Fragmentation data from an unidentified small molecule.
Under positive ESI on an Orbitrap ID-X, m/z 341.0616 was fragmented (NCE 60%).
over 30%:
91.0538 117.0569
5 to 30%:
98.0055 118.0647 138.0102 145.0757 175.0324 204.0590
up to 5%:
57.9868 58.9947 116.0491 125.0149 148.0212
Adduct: [M+H]+
Neutral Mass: 340.0549
Precursor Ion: C17H14ClN4S+
Fragments: 175.0324 C9H7N2S+; 125.0149 C7H6Cl+; 118.0647 C8H8N+; 117.0569 C8H7N+; 91.0538 C7H7+
Diagnostic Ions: 125.0149 = chlorobenzyl; 91.0538 = benzyl/tropylium
Formula: C17H13ClN4S
Rdbe: 13
Groups: thioether, benzene ring, aryl chloride
Smiles: n1nc2n(c1Cc1ccccc1)NC(c1ccc(Cl)cc1)=CS2
Name: 3-benzyl-6-(4-chlorophenyl)-5H-[1,2,4]triazolo[3,4-b][1,3,4]thiadiazine
